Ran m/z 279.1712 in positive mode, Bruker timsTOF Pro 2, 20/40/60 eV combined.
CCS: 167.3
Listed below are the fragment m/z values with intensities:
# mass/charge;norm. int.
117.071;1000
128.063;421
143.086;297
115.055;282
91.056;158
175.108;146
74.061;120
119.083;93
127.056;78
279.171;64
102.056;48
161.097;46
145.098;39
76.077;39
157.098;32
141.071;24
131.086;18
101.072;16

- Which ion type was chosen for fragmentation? [M+H]+
- Molecule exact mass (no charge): 278.1630
- Formulas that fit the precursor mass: C8H22N8OS (+0.7 ppm), C15H22N2O3 (+3.2 ppm), C10H23ClN6O (+6.2 ppm), C10H20F2N6O (-9.9 ppm); 14 CHNOPSFCl formulas within 10 ppm
- Give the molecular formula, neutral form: C15H22N2O3
- Which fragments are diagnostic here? 91.056 = benzyl/tropylium
- Total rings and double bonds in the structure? 6
- Detected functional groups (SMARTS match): alcohol; urea; benzene ring
- Connectivity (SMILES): CN(CCO)C(=O)NC1CCOC(c2ccccc2)C1
